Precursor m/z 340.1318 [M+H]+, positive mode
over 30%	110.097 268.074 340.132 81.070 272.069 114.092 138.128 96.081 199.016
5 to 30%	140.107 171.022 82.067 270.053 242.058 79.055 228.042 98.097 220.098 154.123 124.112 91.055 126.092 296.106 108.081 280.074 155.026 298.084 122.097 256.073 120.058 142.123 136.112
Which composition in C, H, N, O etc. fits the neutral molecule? C17H22ClNO4
Does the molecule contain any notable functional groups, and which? carboxylic acid, tertiary amine, benzene ring, morpholine, aryl chloride
Candidate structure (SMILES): CC1(C2CC2)CN(CCOc2ccc(C(=O)O)cc2Cl)CCO1
Which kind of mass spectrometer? Bruker timsTOF Pro 2
Collision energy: 40 eV
CCS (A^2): 178.7
